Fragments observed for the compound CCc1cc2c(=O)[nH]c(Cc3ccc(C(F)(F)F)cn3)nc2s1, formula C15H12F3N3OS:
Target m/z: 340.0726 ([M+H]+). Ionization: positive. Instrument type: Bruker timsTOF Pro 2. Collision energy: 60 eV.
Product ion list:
Large: 160.037 [C7H5F3N+], 140.031 [C7H4F2N+]
Medium: 308.023 [C14H7F3N2OS+], 279.020, 187.049, 154.033, 133.027, 99.027
CCS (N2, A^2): 174.0
